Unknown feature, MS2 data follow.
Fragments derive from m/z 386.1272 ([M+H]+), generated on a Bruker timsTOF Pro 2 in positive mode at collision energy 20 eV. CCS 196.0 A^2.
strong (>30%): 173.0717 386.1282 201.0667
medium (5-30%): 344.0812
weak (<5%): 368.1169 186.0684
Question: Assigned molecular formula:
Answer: C20H20ClN3O3
Question: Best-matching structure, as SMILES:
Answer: c12ccccc1c(=O)n(C)nc2CC(=O)Nc1ccc(OC(C)C)c(Cl)c1
Question: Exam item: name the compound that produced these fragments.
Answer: N-[3-chloro-4-(propan-2-yloxy)phenyl]-2-(3-methyl-4-oxo-3,4-dihydrophthalazin-1-yl)acetamide
